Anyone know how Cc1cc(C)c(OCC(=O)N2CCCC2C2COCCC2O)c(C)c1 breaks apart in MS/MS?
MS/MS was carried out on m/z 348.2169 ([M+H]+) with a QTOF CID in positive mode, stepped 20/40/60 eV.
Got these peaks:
70.066 (51) 83.073 (53) 91.055 (98) 112.076 (108) 113.084 (116) 119.086 (448) 138.093 (44) 149.097 (321) 152.108 (62) 177.092 (96) 195.126 (238) 213.137 (101) 218.155 (180) 246.150 (208) 330.207 (748) 348.217 (999)
